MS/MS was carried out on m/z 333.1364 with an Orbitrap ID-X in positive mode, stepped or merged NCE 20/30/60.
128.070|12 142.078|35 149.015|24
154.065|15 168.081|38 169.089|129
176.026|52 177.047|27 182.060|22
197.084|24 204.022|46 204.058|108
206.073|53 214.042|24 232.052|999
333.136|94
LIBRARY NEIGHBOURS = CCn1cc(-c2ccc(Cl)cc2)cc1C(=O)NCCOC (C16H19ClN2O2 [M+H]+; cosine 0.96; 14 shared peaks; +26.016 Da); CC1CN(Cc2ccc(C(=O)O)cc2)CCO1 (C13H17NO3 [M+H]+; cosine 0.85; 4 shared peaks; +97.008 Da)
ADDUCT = [M+H]+
NEUTRAL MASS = 332.1292
FORMULA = C18H21ClN2O2
FRAGMENTS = 232.052 C13H11ClNO+, 204.058 C12H11ClN+, 169.089 C12H11N+
SMILES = CCn1cc(-c2ccc(Cl)cc2)cc1C(=O)NCC1CCCO1
NAME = 4-(4-CHLOROPHENYL)-1-ETHYL-N-[(OXOLAN-2-YL)METHYL]-1H-PYRROLE-2-CARBOXAMIDE
